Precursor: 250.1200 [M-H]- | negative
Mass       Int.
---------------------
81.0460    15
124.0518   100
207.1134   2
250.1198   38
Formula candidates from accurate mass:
C12H17N3O3 (+1.1 ppm), C7H18ClN7O (+4.5 ppm), C10H22NO4P (-5.4 ppm); 9 CHNOPSFCl formulas within 10 ppm
What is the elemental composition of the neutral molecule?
C12H17N3O3
What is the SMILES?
Cc1cc(NC(=O)CC2CCCCO2)nc(=O)[nH]1
MS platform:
Bruker timsTOF Pro 2
Energy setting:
20/40/60 eV combined
Collision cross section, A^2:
163.8
